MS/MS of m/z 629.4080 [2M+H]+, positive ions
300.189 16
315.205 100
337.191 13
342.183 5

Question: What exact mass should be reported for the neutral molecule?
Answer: 314.1994
Question: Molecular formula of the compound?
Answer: C19H26N2O2
Question: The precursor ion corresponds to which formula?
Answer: C38H53N4O4+
Question: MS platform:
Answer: Bruker timsTOF Pro 2
Question: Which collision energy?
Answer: 20 eV
Question: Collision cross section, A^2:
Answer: 244.6
